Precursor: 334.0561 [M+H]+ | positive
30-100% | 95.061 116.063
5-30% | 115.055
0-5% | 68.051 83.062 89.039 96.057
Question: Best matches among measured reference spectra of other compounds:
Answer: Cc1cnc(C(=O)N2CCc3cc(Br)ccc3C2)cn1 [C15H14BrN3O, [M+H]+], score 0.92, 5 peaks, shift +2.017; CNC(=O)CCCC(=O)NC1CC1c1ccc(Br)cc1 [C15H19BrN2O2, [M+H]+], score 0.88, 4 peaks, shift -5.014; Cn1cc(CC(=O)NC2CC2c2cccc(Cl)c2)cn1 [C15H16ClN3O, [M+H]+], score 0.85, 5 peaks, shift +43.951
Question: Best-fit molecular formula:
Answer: C15H16BrN3O
Question: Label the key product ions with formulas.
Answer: 116.063 C9H8+; 115.055 C9H7+; 95.061 C5H7N2+
Question: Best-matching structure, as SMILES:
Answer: Cn1nccc1CNC(=O)C1(c2ccc(Br)cc2)CC1
Question: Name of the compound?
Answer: 1-(4-bromophenyl)-N-[(1-methyl-1H-pyrazol-5-yl)methyl]cyclopropane-1-carboxamide
Question: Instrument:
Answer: Bruker timsTOF Pro 2
Question: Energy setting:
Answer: 60 eV
Question: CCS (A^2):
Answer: 177.3
